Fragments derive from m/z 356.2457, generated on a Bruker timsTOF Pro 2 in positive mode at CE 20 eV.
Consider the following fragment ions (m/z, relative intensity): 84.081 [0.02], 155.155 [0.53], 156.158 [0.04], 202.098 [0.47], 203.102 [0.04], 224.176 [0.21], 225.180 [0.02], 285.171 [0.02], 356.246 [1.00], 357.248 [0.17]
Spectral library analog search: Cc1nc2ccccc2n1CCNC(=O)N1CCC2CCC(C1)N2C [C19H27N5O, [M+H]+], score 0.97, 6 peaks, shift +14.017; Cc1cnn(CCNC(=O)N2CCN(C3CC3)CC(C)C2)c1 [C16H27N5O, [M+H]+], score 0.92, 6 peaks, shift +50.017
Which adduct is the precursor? [M+H]+
Possible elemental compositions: C18H34N3O2P (-1.2 ppm), C20H29N5O (+3.4 ppm), C19H33NO5 (+7.2 ppm); 17 CHNOPSFCl formulas within 10 ppm
Formula: C20H29N5O
rdbe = 9
Which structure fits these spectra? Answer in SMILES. C1CCCN1CC1CCCN1C(=O)NCCn1c(C)nc2ccccc21
